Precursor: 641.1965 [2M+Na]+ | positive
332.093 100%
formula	C15H19NO4S
instrument	Bruker timsTOF Pro 2
collision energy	20 eV
ccs	254.4
